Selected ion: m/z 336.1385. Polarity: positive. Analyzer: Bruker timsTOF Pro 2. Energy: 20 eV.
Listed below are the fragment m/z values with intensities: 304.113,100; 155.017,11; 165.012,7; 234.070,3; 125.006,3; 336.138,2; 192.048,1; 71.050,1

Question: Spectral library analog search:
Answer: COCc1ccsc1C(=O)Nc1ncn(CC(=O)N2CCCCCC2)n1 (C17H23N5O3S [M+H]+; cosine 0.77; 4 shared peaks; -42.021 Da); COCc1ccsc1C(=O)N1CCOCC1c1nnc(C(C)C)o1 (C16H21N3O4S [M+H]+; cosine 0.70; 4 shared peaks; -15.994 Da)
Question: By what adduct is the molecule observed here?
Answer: [M+H]+
Question: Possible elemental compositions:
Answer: C16H21N3O3S (+2.6 ppm), C8H17F4N7O3 (-5.0 ppm), C15H24Cl2FN3 (-5.7 ppm); 59 CHNOPSFCl formulas within 10 ppm
Question: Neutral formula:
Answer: C16H21N3O3S
Question: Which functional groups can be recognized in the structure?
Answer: amide, methoxy, pyrrolidine, thiophene
Question: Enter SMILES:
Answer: C(=O)(c1sccc1COC)N1CCCC1c1noc(C(C)C)n1
